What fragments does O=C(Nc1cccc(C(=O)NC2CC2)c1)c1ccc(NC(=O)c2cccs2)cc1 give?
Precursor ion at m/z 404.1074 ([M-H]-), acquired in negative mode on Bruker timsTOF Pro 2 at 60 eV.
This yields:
m/z (Th);norm. int.;ion
82.997;100;C4H3S-
118.030;59;C7H4NO-
161.036;3;C8H5N2O2-
201.067;16;C11H9N2O2-
209.074;9;
236.059;15;C14H8N2O2-
320.101;2;C18H14N3O3-
